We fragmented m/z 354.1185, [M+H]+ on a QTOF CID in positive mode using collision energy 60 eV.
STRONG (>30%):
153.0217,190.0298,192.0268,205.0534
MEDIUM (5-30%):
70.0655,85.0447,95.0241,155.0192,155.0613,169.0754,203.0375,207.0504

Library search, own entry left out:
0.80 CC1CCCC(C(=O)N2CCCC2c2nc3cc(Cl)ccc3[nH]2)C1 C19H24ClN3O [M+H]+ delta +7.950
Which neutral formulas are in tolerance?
C11H16N9O3P (-0.4 ppm), C17H18ClF2N3O (+1.6 ppm), C17H15N5O4 (-3.3 ppm), C10H20F4N3O4P (-4.3 ppm), C10H21F2NO10 (-6.0 ppm); 83 CHNOPSFCl formulas within 10 ppm
Suggest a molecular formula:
C17H18ClF2N3O
What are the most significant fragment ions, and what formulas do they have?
203.0375 C11H8ClN2+, 169.0754 C11H9N2+, 153.0217 C7H6ClN2+, 85.0447 C5H6F+, 70.0655 C4H8N+
Enter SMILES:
O=C(C1CCC(F)(F)C1)N1CCCC1c1nc2cc(Cl)ccc2[nH]1
Compound:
5-chloro-2-[1-(3,3-difluorocyclopentanecarbonyl)pyrrolidin-2-yl]-1H-1,3-benzodiazole
